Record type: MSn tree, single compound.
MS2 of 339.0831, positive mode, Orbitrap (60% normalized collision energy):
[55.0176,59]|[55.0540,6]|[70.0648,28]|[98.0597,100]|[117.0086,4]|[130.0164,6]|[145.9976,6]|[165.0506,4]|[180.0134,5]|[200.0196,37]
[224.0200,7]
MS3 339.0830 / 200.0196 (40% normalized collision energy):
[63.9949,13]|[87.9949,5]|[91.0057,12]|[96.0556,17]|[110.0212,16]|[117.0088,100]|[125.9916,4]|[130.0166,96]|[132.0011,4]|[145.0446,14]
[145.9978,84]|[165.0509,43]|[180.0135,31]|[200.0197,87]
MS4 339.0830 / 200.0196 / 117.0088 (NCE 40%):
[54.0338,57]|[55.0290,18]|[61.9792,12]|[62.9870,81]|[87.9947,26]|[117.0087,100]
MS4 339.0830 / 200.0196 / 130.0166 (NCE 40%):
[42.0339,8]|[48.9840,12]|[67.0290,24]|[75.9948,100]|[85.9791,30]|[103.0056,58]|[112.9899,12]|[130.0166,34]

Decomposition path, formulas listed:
C12H15ClF3N4O2+, minus C7H9NO2 gives C5H6ClF3N3+, minus C2H2F3 gives C3H4ClN3+
C12H15ClF3N4O2+, minus C7H9NO2 gives C5H6ClF3N3+, minus CHF3 gives C4H5ClN3+
Which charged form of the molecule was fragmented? [M+H]+. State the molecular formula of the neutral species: C12H14ClF3N4O2. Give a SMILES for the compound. O=C(CC1CCCC(=O)N1)Nc1nn(CC(F)(F)F)cc1Cl.
